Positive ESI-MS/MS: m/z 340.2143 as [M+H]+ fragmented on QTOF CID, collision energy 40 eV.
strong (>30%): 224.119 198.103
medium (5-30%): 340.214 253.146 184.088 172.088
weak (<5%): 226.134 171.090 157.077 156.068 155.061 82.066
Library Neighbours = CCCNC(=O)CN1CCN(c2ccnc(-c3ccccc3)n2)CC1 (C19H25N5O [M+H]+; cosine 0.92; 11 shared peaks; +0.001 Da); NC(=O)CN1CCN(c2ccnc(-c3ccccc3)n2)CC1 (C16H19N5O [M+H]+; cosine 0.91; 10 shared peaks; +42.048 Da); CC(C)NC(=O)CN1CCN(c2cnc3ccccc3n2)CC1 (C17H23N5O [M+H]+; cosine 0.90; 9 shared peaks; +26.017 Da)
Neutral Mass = 339.2059
Formula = C19H25N5O
Fragments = 253.146 C15H17N4+; 224.119 C14H14N3+; 198.103 C12H12N3+
Groups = amide, tertiary amine, benzene ring, piperazine, pyrimidine
Smiles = CC(C)NC(=O)CN1CCN(c2ccnc(-c3ccccc3)n2)CC1
